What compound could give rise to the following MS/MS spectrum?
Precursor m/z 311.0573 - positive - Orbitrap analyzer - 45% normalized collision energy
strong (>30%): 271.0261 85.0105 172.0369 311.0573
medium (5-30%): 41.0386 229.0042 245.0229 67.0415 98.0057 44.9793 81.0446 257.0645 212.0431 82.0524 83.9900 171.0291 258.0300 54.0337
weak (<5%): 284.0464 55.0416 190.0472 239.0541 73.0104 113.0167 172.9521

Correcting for [M+H]+, the parent compound comes out at 311.0573 - 1.0073 = 310.0500 Da.
41 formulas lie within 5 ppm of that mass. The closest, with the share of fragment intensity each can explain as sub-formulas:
C13H9F3N4S +0.1 ppm, 95%
C8H15N4O5PS -0.2 ppm, 95%
C6H17F2N4O2PS2 +0.5 ppm, 75%
C9H15ClN4O4S -0.7 ppm, 95%
C11H6N10S +0.8 ppm, 97%
C13H9F3N4S and C11H6N10S explain the fragments about equally well. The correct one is C13H9F3N4S (+0.1 ppm, RDBE 10).
Interpretation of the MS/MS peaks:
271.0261 C10H6F3N4S+, loss of C3H4
41.0386 C3H5+, loss of C10H5F3N4S
The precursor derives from 6-cyclopropyl-3-[3-(trifluoromethyl)phenyl][1,2,4]triazolo[3,4-b][1,3,4]thiadiazole (C13H9F3N4S), SMILES FC(F)(F)c1cccc(-c2nnc3sc(C4CC4)nn23)c1.
